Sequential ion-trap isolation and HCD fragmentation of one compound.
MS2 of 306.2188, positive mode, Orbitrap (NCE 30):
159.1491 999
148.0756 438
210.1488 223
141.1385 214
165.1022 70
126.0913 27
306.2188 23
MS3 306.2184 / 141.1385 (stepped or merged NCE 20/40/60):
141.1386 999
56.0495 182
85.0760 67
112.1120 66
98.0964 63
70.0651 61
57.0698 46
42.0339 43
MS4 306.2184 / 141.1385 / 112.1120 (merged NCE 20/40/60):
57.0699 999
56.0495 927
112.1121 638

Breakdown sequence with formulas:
C17H28N3O2+, minus C9H11NO2 gives C8H17N2+, minus CH3N gives C7H14N+
{"adduct": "[M+H]+", "formula": "C17H27N3O2", "smiles": "CC(C)(O)CN1CCN(C(=O)c2cc3c([nH]2)CCCC3)CC1"}
